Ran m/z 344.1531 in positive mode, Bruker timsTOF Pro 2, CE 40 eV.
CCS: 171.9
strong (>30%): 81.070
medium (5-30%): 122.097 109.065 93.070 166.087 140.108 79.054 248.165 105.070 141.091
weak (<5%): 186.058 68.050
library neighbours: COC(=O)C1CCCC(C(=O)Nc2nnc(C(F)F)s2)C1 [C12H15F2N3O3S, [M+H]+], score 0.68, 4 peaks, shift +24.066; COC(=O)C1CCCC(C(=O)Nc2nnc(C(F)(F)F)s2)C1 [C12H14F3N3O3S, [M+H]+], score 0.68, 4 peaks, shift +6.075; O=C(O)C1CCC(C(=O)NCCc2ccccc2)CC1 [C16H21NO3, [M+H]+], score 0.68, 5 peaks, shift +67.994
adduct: [M+H]+
formula: C16H25NO5S
fragments: 122.097 C8H12N+, 109.065 C7H9O+, 81.070 C6H9+
smiles: COC(=O)C1CCCCC1S(=O)(=O)N1CC2CC3CC2C1C3O
name: methyl 2-({2-hydroxy-4-azatricyclo[4.2.1.0,3,7]nonan-4-yl}sulfonyl)cyclohexane-1-carboxylate
